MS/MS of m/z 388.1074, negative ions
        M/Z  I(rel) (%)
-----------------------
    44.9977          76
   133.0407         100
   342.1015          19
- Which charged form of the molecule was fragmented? [M+HCOO]-
- what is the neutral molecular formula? C18H18ClN3O2
- Assigned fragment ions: 342.1015 C18H17ClN3O2-; 133.0407 C7H5N2O-
- Which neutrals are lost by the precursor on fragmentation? CH2O2 (formic acid from the adduct) to 342.1015
- Report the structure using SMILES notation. O=C(CCc1cccc(Cl)c1)NCCn1cc(-c2ccoc2)cn1
- Which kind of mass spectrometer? Orbitrap ID-X, MSn scans merged into one pseudo-MS2
- Energy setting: merged NCE 15/20/40/60
